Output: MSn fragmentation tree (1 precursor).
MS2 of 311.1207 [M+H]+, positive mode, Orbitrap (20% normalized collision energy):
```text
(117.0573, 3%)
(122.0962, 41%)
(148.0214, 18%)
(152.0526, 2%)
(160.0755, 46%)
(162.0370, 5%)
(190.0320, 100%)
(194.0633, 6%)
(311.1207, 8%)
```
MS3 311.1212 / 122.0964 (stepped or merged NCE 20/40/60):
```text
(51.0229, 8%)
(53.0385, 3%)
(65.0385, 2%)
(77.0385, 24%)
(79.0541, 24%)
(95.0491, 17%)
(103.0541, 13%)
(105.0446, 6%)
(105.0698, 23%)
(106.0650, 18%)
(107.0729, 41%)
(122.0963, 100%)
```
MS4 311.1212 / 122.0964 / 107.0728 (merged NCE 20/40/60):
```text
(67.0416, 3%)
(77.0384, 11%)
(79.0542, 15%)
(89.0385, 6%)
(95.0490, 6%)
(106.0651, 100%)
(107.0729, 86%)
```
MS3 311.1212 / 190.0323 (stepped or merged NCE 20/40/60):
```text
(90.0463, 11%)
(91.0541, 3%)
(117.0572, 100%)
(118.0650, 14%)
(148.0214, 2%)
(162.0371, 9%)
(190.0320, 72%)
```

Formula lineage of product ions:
C18H19N2OS+, minus C10H7NOS gives C8H12N+, minus CH3 gives C7H9N+
C18H19N2OS+, minus C8H11N gives C10H8NOS+
FORMULA	C18H18N2OS
SMILES	Cc1cc(C)cc(NC(=O)CSc2c[nH]c3ccccc23)c1
